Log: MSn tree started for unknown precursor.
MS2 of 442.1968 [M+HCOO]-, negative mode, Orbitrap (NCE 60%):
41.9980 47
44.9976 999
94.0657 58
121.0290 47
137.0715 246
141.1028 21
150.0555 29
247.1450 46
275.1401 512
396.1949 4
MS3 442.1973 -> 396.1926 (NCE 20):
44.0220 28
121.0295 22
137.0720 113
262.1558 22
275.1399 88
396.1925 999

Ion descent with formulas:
C23H28N3O6- -(CH2O2)-> C22H26N3O4-
Assigned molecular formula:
C22H27N3O4
In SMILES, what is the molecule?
Cc1cc(C)c(C(=O)N2CCC(CC(=O)NCc3ccc4c(c3)OCO4)CC2)[nH]1
Compound:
N-[(2H-1,3-BENZODIOXOL-5-YL)METHYL]-2-[1-(3,5-DIMETHYL-1H-PYRROLE-2-CARBONYL)PIPERIDIN-4-YL]ACETAMIDE
